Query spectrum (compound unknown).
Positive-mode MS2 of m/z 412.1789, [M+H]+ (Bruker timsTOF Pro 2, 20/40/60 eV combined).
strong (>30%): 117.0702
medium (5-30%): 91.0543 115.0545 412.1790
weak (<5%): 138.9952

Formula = C23H26ClN3O2
Smiles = O=C(NCCC(=O)N1CCN(CC=Cc2ccccc2)CC1)c1ccc(Cl)cc1
